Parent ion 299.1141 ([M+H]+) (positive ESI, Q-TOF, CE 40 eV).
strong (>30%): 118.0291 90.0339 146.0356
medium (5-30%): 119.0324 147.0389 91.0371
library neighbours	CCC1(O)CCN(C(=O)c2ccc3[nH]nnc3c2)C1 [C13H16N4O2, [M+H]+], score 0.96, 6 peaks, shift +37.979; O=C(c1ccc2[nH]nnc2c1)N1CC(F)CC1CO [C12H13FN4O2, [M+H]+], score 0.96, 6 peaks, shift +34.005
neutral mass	298.1066
candidate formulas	C15H14N4O3 (+0.8 ppm), C8H20ClN6O2P (-1.9 ppm), C13H11FN8 (-7.5 ppm), C9H19ClN4O5 (+8.1 ppm); 38 CHNOPSFCl formulas within 10 ppm
formula	C15H14N4O3
smiles	COc1ccc(NC(=O)c2ccc3[nH]nnc3c2)c(OC)c1
